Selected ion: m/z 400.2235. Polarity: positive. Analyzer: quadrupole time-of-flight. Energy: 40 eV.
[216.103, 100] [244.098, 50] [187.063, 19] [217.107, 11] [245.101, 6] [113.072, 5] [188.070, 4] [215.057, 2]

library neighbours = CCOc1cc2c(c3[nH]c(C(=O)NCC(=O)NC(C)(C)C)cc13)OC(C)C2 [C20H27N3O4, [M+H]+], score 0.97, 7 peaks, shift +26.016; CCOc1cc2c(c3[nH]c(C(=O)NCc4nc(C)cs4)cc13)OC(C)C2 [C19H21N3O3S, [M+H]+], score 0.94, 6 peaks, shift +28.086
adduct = [M+H]+
candidate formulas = C22H29N3O4 (+1.0 ppm), C19H39Cl2NOS (+8.2 ppm), C14H30FN5O7 (+8.3 ppm), C19H39ClFNS2 (-8.6 ppm), C27H29NO2 (-9.0 ppm); 64 CHNOPSFCl formulas within 10 ppm
formula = C22H29N3O4
fragments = 244.098 C14H14NO3+, 216.103 C13H14NO2+, 187.063 C11H9NO2+, 113.072 C5H9N2O+
rdbe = 10
smiles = c1c(C(=O)N2CCN(C(=O)C(C)C)CC2)[nH]c2c3c(cc(OCC)c12)CC(C)O3
